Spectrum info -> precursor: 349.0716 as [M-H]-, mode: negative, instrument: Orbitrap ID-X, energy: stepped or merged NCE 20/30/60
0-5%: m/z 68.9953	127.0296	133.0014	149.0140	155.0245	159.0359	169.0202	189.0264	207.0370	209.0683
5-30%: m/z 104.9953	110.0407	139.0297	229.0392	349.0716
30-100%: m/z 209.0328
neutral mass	350.0791
precursor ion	C16H9F4N4O-
fragments	229.0392 C10H5F4N2-, 209.0328 C10H4F3N2-, 189.0264 C10H3F2N2-, 139.0297 C9H3N2-
formula	C16H10F4N4O
rdbe	12
groups	amide, benzene ring, pyridine, pyrazole, trifluoromethyl, aryl fluoride
smiles	O=C(Nc1ccncc1)c1cnn(-c2ccccc2F)c1C(F)(F)F
